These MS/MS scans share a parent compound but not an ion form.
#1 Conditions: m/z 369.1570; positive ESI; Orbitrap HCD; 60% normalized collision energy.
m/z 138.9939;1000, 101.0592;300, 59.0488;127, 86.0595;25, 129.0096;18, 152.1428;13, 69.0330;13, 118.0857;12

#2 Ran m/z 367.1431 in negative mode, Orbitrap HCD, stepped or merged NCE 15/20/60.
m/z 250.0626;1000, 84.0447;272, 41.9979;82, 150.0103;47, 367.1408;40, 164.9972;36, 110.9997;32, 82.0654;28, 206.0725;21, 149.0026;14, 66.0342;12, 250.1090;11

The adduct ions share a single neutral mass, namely 368.1497 from 369.1570 as [M+H]+, 368.1504 from 367.1431 as [M-H]-.
Q: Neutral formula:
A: C18H25ClN2O4
Q: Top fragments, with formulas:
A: from the [M-H]- precursor, 41.9979 CNO-
Q: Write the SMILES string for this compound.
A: COC(=O)CCCNC(=O)C(CC(C)C)NC(=O)c1ccc(Cl)cc1
